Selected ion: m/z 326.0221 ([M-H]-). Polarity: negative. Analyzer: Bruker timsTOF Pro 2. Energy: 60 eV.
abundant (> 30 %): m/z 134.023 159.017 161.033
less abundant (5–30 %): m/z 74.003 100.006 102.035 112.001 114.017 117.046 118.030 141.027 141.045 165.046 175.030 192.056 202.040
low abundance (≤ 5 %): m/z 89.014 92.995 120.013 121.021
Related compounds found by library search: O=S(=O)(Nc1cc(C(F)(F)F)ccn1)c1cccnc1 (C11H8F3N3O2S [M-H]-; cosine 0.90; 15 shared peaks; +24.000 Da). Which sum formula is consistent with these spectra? C13H8F3N3O2S. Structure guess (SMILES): N#Cc1cccc(S(=O)(=O)Nc2cc(C(F)(F)F)ccn2)c1.
